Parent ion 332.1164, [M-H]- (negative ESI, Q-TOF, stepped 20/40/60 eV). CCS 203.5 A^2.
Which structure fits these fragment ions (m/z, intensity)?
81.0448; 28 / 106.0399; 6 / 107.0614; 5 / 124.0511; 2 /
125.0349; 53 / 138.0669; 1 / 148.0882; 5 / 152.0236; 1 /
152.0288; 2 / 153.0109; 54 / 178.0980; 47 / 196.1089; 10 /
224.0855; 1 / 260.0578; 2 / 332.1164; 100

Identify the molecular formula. C17H20ClN3O2
Detected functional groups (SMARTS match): amide; benzene ring; morpholine; imidazole; aryl chloride
2D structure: CC1(C)COC(c2cccc(Cl)c2)CN1C(=O)c1nc[nH]c1C
